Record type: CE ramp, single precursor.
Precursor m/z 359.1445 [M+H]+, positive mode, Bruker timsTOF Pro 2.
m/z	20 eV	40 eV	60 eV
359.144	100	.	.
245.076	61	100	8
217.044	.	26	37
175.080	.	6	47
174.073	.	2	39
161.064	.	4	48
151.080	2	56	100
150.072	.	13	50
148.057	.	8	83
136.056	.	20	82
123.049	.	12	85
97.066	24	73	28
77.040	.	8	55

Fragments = 245.076 C10H14FN2O2S+; 217.044 C8H10FN2O2S+; 150.072 C9H9FN+; 148.057 C9H7FN+; 136.056 C8H7FN+; 97.066 C6H9O+
Formula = C16H23FN2O4S
Smiles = CNS(=O)(=O)c1ccc(N2CC(C)OC3(CCOCC3)C2)c(F)c1
